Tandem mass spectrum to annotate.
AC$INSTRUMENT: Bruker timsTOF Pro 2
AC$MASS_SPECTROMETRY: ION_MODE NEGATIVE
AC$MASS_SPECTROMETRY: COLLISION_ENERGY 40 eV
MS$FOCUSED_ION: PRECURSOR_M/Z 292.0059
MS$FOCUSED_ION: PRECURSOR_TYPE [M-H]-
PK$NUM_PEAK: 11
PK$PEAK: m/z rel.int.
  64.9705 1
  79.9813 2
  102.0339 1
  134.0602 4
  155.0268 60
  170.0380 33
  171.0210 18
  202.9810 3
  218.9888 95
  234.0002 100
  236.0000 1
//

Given [M-H]-, one obtains M = 292.0059 + 1.0073 = 293.0132 Da.
formula_candidates=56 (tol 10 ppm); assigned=C10H12ClNO5S; error=+2.4 ppm; rdbe=5
Peak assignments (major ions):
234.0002 C8H9ClNO3S-, loss of C2H2O2
218.9888 C8H8ClO3S-, loss of C2H3NO2
155.0268 C8H8ClO-, loss of C2H3NO4S
Best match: COCc1cc(Cl)cc(S(=O)(=O)NCC(=O)O)c1 [C10H12ClNO5S]
